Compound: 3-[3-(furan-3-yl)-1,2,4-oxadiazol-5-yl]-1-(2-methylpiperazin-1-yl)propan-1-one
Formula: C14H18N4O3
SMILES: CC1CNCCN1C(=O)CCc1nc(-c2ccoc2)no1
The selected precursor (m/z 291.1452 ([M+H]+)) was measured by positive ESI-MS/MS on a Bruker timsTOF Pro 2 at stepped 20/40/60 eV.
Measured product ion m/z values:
# Abundant (over 30%)
183.1136 291.1463 [C14H19N4O3+]
# Less abundant (5 to 30%)
84.0812 [C5H10N+] 98.0605 [C5H8NO+] 99.0922 [C5H11N2+] 101.1081 [C5H13N2+] 126.0556 135.0558 [C7H7N2O+] 155.1189 [C8H15N2O+] 163.0510 [C8H7N2O2+] 191.0460 [C9H7N2O3+]
# Low abundance (up to 5%)
107.0609 [C6H7N2+] 109.0400 [C5H5N2O+] 120.0449 [C7H6NO+] 127.0874 [C6H11N2O+] 138.0920 [C8H12NO+] 234.0889 [C11H12N3O3+] 274.1199 [C14H16N3O3+]
